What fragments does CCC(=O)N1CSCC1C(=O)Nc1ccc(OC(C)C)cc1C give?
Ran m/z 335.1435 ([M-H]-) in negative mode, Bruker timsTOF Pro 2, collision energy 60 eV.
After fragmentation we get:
84.975 6
92.050 19
120.045 39
121.054 76
132.047 8
148.041 100
